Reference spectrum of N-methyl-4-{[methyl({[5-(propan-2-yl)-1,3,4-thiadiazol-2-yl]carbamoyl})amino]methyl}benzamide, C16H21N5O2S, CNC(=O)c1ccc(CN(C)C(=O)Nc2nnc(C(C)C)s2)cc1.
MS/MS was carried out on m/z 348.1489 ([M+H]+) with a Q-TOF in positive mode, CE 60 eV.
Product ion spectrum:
77.0385 = 0.041 (C6H5+)
90.0467 = 0.071 (C7H6+)
91.0544 = 0.064 (C7H7+)
107.0492 = 0.057 (C7H7O+)
118.0419 = 0.066
119.0733 = 0.031 (C8H9N+)
120.0813 = 1.000 (C8H10N+)
148.0762 = 0.038 (C9H10NO+)
170.0384 = 0.025 (C6H8N3OS+)
CCS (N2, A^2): 180.3
